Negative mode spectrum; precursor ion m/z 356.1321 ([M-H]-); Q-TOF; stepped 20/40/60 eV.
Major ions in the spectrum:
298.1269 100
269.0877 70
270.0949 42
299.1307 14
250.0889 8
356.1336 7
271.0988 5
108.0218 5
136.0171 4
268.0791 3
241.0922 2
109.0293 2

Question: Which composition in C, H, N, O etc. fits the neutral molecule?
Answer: C17H21F2NO5
Question: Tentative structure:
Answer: CCOc1cc(C(=O)N2CCCC(F)(F)CC2)ccc1OCC(=O)O
Question: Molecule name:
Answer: 2-[4-(4,4-difluoroazepane-1-carbonyl)-2-ethoxyphenoxy]acetic acid
